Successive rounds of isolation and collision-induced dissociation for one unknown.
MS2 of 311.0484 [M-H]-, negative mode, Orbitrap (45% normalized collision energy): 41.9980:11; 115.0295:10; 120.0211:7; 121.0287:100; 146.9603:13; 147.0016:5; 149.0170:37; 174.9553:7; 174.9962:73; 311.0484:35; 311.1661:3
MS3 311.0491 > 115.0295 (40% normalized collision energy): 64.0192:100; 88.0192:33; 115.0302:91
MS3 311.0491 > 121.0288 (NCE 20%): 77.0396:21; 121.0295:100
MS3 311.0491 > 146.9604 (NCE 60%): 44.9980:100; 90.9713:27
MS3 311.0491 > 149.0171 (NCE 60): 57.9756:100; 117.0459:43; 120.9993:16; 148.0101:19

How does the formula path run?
C16H11N2O3S- -(C9H6N2OS)-> C7H5O2-
C16H11N2O3S- -(C9H6O3)-> C7H5N2S-
Composition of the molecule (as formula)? C16H12N2O3S
Suggested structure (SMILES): COC(=O)c1ccc(C(=O)Nc2ccc3scnc3c2)cc1
